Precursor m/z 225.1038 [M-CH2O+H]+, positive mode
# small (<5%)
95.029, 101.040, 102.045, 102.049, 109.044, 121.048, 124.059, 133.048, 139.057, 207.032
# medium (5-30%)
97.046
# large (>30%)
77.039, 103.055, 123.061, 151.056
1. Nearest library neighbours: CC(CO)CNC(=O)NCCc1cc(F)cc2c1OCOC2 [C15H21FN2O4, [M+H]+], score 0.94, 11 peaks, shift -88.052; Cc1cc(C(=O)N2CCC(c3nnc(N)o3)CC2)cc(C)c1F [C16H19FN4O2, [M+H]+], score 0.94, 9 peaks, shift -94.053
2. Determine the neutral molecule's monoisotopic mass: 254.1067
3. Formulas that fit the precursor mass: C12H15FN2O3 (+1.6 ppm), C7H19ClN6S (-3.8 ppm), C6H16FN6O2P (+5.7 ppm); 20 CHNOPSFCl formulas within 10 ppm
4. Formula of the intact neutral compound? C12H15FN2O3
5. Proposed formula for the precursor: C11H14FN2O2+
6. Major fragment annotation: 151.056 C9H8FO+, 123.061 C8H8F+, 109.044 C7H6F+, 97.046 C6H6F+, 77.039 C6H5+
7. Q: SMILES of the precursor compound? CNC(=O)NCCc1cc(F)cc2c1OCOC2
8. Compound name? 1-[2-(6-fluoro-2,4-dihydro-1,3-benzodioxin-8-yl)ethyl]-3-methylurea
9. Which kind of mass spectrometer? Bruker timsTOF Pro 2
10. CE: 40 eV
11. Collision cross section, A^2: 144.8
